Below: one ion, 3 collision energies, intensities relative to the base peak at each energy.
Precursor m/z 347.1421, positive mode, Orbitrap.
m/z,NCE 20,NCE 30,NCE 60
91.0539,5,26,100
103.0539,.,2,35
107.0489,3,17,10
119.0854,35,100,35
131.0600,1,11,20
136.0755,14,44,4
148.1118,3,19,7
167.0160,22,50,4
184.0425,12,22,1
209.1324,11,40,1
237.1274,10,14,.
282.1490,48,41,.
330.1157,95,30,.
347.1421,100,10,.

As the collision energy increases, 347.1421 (C18H23N2O3S+) gives way to 91.0539 (C7H7+) as the dominant ion.
Which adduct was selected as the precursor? [M+H]+. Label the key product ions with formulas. 330.1157 C18H20NO3S+, 237.1274 C17H17O+, 184.0425 C8H10NO2S+, 167.0160 C8H7O2S+, 148.1118 C10H14N+, 136.0755 C8H10NO+, 119.0854 C9H11+, 103.0539 C8H7+. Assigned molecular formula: C18H22N2O3S. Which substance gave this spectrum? 2-phenyl-N-[2-(4-sulfamoylphenyl)ethyl]butanamide. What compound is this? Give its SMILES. CCC(C(=O)NCCc1ccc(S(N)(=O)=O)cc1)c1ccccc1.
